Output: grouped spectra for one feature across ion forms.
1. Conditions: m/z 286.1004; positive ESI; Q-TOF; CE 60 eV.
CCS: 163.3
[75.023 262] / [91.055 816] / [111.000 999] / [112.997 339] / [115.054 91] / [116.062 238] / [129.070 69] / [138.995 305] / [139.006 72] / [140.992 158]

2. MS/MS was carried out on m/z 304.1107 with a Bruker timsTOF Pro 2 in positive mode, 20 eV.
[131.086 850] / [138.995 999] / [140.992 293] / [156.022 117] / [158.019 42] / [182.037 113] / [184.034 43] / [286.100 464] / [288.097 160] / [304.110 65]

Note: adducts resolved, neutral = 303.1037 from 286.1004 as [M+H-H2O]+, 303.1034 from 304.1107 as [M+H]+.
Question: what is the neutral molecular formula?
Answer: C17H18ClNO2
Question: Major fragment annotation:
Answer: from the [M+H]+ precursor, 286.100 C17H17ClNO+, 182.037 C9H9ClNO+, 156.022 C7H7ClNO+, 138.995 C7H4ClO+, 131.086 C10H11+
Question: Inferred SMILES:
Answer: CC(NC(=O)c1ccccc1Cl)C(O)Cc1ccccc1
Question: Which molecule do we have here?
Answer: 2-chloro-N-(3-hydroxy-4-phenylbutan-2-yl)benzamide
